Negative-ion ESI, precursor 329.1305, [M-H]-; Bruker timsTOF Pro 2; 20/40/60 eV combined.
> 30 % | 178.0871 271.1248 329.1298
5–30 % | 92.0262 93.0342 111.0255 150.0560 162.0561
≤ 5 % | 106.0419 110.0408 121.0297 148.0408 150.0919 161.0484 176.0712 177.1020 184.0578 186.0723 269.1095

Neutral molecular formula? C18H19FN2O3
Deduced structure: CCN(C)C(=O)c1cccc(OCC(=O)Nc2cccc(F)c2)c1
